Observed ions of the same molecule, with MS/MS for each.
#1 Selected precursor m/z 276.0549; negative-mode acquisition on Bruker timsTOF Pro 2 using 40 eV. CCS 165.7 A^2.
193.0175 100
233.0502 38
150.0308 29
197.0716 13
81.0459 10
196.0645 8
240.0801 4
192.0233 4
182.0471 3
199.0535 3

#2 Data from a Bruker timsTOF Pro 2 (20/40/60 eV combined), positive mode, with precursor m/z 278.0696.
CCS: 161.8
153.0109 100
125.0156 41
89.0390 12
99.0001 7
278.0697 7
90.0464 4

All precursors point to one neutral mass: 277.0622 from 276.0549 as [M-H]-; 277.0623 from 278.0696 as [M+H]+.
Which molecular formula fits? C13H12ClN3O2
For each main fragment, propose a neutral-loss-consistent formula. from the [M+H]+ precursor, 153.0109 C8H6ClO+; 125.0156 C7H6Cl+; 90.0464 C7H6+; 89.0390 C7H5+
In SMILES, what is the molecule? Cc1cc(NC(=O)c2cccc(C)c2Cl)nc(=O)[nH]1
